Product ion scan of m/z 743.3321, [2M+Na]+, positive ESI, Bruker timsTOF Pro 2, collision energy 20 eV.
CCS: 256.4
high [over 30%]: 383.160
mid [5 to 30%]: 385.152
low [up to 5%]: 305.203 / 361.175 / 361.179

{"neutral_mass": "360.1719", "formula": "C16H28N2O5S"}
